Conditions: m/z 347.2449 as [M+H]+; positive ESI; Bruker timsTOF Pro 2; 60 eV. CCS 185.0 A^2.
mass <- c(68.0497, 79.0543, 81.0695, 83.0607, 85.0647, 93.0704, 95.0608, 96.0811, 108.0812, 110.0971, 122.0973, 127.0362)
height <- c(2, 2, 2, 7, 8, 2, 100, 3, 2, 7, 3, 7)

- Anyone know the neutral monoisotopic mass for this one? 346.2369
- Deduce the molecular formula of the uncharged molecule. C19H30N4O2
- Major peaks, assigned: 110.0971 C7H12N+; 95.0608 C5H7N2+; 85.0647 C5H9O+
- Which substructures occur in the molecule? amide; secondary amine; piperidine; imidazole
- Structure, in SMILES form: Cn1ccnc1CN(C(=O)CC1CCCCO1)C1CC12CCNCC2
